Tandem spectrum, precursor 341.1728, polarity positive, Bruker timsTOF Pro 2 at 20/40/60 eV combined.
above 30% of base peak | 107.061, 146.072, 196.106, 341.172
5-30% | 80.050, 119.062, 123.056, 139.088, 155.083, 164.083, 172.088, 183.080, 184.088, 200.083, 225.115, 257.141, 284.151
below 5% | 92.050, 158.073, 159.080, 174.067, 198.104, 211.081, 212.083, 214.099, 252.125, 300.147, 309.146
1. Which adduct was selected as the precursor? [M+H]+
2. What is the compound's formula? C17H20N6O2
3. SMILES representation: COC1CC(c2nc(-c3cccnc3)c[nH]2)N(Cc2nonc2C)C1
